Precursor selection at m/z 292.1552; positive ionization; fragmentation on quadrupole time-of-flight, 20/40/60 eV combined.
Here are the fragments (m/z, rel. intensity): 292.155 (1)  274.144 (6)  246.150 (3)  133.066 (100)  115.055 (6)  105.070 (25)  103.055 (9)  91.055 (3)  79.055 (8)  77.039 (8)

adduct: [M+H]+
formula: C16H21NO4
smiles: CCc1ccccc1C(=O)NCC1(C(=O)O)CCOCC1
